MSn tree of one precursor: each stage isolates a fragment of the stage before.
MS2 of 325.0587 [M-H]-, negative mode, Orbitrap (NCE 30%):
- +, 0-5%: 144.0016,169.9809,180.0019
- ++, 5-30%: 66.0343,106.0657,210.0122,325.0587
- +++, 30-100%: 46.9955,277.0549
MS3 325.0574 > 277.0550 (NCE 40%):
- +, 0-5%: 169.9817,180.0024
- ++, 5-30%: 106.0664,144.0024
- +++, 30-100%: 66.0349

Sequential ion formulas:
C15H15ClFN2OS- -(CH4S)-> C14H11ClFN2O-
{"formula": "C15H16ClFN2OS", "smiles": "CSCCC(C(=O)Nc1ccc(F)c(Cl)c1)n1cccc1", "name": "N-(3-chloro-4-fluorophenyl)-4-(methylsulfanyl)-2-(1H-pyrrol-1-yl)butanamide"}
